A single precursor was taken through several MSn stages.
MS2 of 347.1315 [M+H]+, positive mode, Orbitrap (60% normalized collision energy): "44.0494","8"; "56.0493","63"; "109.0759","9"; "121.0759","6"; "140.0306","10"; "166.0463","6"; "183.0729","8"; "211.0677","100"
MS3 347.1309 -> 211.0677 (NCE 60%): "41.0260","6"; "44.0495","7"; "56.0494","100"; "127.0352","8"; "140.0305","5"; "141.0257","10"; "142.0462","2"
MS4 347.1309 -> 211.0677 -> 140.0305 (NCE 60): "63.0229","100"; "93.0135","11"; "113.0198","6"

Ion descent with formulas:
C17H17F2N4O2+ -(C7H8N2O)-> C10H9F2N2O+ -(C3H5NO)-> C7H4F2N+
Provide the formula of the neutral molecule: C17H16F2N4O2. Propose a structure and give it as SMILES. Cc1ccnc(NC(=O)CN2CCN(c3ccc(F)c(F)c3)C2=O)c1.
